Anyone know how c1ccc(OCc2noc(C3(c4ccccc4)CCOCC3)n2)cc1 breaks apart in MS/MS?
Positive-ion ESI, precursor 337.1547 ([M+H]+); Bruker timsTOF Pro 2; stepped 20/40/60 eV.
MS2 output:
77.039 29 C6H5+
91.055 97 C7H7+
103.055 36 C8H7+
105.070 38 C8H9+
117.070 38 C9H9+
128.062 34 C10H8+
131.086 60 C10H11+
132.045 47
143.085 44 C11H11+
149.071 41 C8H9N2O+
161.097 76 C11H13O+
337.155 100 C20H21N2O3+
CCS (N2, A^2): 176.6
